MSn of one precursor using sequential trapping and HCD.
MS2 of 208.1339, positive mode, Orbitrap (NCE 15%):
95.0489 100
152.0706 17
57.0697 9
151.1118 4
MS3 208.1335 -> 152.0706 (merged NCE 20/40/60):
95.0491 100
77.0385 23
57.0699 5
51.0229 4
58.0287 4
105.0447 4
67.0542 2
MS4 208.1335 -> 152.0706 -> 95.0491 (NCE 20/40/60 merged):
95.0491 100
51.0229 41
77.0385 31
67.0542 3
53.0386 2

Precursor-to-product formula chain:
C12H18NO2+ -(C4H8)-> C8H10NO2+ -(C2H3NO)-> C6H7O+
Q: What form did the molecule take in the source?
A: [M+H]+
Q: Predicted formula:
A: C12H17NO2
Q: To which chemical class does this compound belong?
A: Benzene and substituted derivatives / Phenyl methylcarbamates
Q: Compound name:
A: Fenobucarb
Q: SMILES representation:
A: CCC(C)c1ccccc1OC(=O)NC
